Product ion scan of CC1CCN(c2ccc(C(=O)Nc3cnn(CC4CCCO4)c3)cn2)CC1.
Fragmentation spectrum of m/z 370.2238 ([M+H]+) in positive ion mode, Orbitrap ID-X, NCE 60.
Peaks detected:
above 30% of base peak at m/z 203.118.
5-30% at m/z 98.096, 43.018.
below 5% at m/z 67.054, 201.102, 133.040, 176.131, 55.054, 85.065, 175.123, 216.088.
